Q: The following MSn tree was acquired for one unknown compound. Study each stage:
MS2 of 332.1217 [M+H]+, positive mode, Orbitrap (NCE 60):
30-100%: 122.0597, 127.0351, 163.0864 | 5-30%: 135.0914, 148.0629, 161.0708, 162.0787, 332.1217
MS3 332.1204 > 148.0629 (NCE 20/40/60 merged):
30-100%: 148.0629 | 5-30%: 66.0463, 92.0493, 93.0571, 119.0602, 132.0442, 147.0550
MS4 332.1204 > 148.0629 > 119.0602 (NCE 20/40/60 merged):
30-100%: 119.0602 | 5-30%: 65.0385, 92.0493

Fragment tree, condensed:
C17H16F2N3O2+ -(C9H8F2NO)-> C8H8N2O+ -(CHO)-> C7H7N2+
Q: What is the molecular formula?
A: C17H15F2N3O2
Q: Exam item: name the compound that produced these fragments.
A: N-[(3,5-DIFLUOROPHENYL)METHYL]-1,5-DIMETHYL-4-OXO-1H,4H,5H-PYRROLO[3,2-C]PYRIDINE-2-CARBOXAMIDE
Q: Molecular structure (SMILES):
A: Cn1ccc2c(cc(C(=O)NCc3cc(F)cc(F)c3)n2C)c1=O
